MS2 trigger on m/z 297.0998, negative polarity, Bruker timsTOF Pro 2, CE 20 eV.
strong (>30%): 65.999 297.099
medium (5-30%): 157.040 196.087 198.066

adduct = [M-H]-
formula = C15H14N4O3
smiles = COc1cc(C(=O)Nc2cn(-c3ccccc3)nc2C)on1
